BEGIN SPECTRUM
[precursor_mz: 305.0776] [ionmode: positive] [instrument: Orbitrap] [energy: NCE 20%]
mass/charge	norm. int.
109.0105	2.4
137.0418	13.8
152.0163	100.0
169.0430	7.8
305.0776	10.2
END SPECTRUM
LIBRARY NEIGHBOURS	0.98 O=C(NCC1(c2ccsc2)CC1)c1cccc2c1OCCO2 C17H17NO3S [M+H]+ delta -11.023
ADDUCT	[M+H]+
CANDIDATE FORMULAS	C7H18ClN4O5P (0.0 ppm), C15H16N2OS2 (-0.3 ppm), C15H8N6O2 (-1.8 ppm), C17H17ClOS (+4.8 ppm), C10H11F3N6S (-4.9 ppm); 32 CHNOPSFCl formulas within 5 ppm
FORMULA	C15H16N2OS2
GROUPS	amide, thioether, pyridine, thiophene
SMILES	CSc1ncccc1C(=O)NCC1(c2ccsc2)CC1
